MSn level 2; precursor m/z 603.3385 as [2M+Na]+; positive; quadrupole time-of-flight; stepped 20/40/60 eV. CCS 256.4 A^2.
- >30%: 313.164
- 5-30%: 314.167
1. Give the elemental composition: C15H22N4O2
2. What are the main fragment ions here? 313.164 C15H22N4NaO2+
